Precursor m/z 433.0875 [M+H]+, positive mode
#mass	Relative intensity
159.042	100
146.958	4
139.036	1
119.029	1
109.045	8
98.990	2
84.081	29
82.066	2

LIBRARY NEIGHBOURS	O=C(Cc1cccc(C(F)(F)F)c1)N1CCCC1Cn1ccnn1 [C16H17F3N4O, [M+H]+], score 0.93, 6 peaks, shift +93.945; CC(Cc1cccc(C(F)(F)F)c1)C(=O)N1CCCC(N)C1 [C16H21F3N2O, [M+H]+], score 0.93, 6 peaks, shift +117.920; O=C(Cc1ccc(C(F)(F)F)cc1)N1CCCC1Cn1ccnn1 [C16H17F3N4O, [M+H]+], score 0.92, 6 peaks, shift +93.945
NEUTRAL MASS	432.0789
FORMULA	C18H19F3N2O3S2
PRECURSOR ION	C18H20F3N2O3S2+
FRAGMENTS	84.081 C5H10N+
SMILES	O=C(Cc1cccc(C(F)(F)F)c1)N1CCC(NS(=O)(=O)c2cccs2)CC1
INSTRUMENT	Bruker timsTOF Pro 2
COLLISION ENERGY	60 eV
CCS	192.2
